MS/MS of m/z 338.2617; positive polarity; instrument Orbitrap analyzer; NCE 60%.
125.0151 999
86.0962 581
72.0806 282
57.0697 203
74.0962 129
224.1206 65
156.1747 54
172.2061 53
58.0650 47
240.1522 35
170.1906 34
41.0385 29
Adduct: [M]+
Formula: C21H37ClN+
Fragments: 224.1206 C13H19ClN+; 172.2061 C11H26N+; 156.1747 C10H22N+; 125.0151 C7H6Cl+; 86.0962 C5H12N+; 74.0962 C4H12N+; 72.0806 C4H10N+; 57.0697 C4H9+
Name: Clofilium
Smiles: CCCCCCC[N+](CC)(CC)CCCCc1ccc(Cl)cc1
